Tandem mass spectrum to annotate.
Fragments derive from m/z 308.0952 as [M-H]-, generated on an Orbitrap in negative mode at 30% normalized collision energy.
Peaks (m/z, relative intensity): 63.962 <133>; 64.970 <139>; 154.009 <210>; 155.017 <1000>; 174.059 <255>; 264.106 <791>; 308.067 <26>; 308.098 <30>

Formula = C15H19NO4S
Smiles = CC1=CC(C)CN(S(=O)(=O)c2ccc(C(=O)O)c(C)c2)C1
